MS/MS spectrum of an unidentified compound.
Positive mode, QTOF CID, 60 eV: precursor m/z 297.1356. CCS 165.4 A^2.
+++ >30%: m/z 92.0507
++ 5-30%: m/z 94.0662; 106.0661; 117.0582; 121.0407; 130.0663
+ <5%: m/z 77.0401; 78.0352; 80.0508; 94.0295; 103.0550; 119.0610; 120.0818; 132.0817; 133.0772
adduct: [M+H]+
neutral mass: 296.1273
formula: C16H16N4O2
smiles: c1cncc(CN(Cc2nc(-c3ccoc3)no2)C2CC2)c1
